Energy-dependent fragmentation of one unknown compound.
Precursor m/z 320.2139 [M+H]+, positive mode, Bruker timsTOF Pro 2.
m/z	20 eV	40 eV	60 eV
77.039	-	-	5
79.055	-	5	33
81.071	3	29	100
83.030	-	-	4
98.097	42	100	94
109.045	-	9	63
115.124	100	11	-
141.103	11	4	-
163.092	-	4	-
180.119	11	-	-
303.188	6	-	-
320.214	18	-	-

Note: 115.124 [C6H15N2+] is the top peak at low CE, replaced by 81.071 [C6H9+] once the energy is high.
Fragment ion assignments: 180.119 C11H15FN+, 141.103 C7H13N2O+, 115.124 C6H15N2+, 109.045 C7H6F+, 98.097 C6H12N+, 81.071 C6H9+. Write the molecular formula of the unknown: C18H26FN3O. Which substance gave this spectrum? rac-1-[(1R,2R)-2-aminocyclohexyl]-3-[3-(3-fluorophenyl)cyclopentyl]urea. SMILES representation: NC1CCCCC1NC(=O)NC1CCC(c2cccc(F)c2)C1.
